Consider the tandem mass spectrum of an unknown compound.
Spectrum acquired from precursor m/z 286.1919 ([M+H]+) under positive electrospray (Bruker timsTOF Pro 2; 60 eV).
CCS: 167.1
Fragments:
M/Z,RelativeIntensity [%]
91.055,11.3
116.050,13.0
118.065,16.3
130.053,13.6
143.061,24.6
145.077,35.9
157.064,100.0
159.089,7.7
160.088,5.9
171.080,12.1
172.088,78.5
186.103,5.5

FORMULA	C17H23N3O
GROUPS	methoxy; aniline nitrogen; benzene ring; piperidine; pyrimidine
SMILES	O(C)C1CCN(c2ncnc3c(C)cccc23)CC1(C)C
